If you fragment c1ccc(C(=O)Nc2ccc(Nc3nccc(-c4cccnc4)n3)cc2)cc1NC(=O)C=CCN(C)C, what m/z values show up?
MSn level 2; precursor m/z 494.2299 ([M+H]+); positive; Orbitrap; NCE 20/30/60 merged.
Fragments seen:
m/z       Height %  assignment
-----------------------------
112.0757  100       C6H10NO+
186.0553  50        C11H8NO2+
158.0601  25        C10H8NO+
82.0650   23        C5H8N+
84.0806   21        C5H10N+
231.1135  20        C13H15N2O2+
130.0651  15        C9H8N+
94.0650   13        C6H8N+
494.2304  12        C28H28N7O2+
176.0709  11        C10H10NO2+
132.0807  7         C9H10N+
160.0759  7         C10H10NO+
449.1729  6         C26H21N6O2+
130.0287  5         C8H4NO+
120.0443  4         C7H6NO+
247.0983  3         C15H11N4+
